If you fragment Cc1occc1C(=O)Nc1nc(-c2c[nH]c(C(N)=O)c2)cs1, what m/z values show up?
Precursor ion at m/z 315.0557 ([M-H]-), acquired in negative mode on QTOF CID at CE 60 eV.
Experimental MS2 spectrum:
89.0152 (17, C5HN2-), 91.0305 (36, C5H3N2-), 103.0301 (21), 121.0407 (32), 122.0064 (39), 122.0106 (6), 134.0371 (7), 135.0037 (44), 137.0180 (34), 149.0356 (100), 157.0279 (91), 161.0081 (11), 162.0133 (70, C7H4N3S-), 162.9984 (29, C7H3N2OS-), 187.9927 (22, C8H2N3OS-), 190.0070 (36, C8H4N3OS-)
